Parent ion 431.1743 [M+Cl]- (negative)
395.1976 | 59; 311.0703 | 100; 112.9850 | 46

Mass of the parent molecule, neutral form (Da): 396.2049. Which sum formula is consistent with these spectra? C23H28N2O4. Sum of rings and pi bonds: 11. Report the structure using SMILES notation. COc1ccccc1OC(C)C(=O)Nc1cccc(C(=O)N2CCC(C)CC2)c1. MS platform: Orbitrap ID-X. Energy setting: 20% (normalized).
